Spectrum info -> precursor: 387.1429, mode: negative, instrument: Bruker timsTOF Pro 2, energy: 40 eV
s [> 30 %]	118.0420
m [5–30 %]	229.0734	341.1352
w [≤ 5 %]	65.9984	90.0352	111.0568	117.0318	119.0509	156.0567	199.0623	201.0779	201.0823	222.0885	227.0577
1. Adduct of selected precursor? [M+HCOO]-
2. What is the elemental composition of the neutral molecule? C16H18N6O3
3. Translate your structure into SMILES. CCn1cc(OC2COCC2NC(=O)c2cnn3ccncc23)cn1
4. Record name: N-[(3S,4S)-4-[(1-ethyl-1H-pyrazol-4-yl)oxy]oxolan-3-yl]pyrazolo[1,5-a]pyrazine-3-carboxamide
